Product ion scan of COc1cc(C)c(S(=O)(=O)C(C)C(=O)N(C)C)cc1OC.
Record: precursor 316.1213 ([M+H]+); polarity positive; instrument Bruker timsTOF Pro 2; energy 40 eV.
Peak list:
HIGH, >30% | 109.0656 [C7H9O+] 137.0603 [C8H9O2+] 152.0840 [C9H12O2+]
MID, 5-30% | 72.0808 [C4H10N+] 91.0549 [C7H7+] 107.0500 [C7H7O+] 136.0530 [C8H8O2+] 151.0754 [C9H11O2+] 164.0834 179.1082
CCS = 170.3
